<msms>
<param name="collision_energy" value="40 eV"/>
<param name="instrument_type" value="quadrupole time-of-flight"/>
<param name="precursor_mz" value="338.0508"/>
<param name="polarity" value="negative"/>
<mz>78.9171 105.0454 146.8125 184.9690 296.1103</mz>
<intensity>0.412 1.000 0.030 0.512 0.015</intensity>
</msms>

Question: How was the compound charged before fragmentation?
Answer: [M-H]-
Question: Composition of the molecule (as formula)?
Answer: C14H18BrN3O2
Question: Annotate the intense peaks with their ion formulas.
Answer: 105.0454 C6H5N2-, 78.9171 Br-
Question: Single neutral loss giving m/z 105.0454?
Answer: C8H12BrNO2
Question: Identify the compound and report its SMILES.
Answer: Cc1nccc(NC(=O)NC2CCOC2C2CC2)c1Br
